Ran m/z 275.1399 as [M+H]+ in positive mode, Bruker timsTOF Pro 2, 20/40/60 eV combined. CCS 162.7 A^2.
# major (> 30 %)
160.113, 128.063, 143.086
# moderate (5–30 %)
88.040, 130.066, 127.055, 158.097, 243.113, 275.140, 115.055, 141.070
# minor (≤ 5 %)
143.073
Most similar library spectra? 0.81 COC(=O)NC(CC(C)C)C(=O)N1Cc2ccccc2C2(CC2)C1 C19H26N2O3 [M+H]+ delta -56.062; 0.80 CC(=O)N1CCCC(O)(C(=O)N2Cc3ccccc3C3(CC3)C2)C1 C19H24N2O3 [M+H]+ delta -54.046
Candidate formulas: C15H18N2O3 (+3.2 ppm), C14H23ClO3 (-3.5 ppm), C9H20F2N2O5 (-5.1 ppm), C12H22N2O3S (-9.1 ppm); 19 CHNOPSFCl formulas within 10 ppm
Give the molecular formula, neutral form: C15H18N2O3
Precursor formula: C15H19N2O3+
Molecular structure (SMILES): COC(=O)NCC(=O)N1Cc2ccccc2C2(CC2)C1
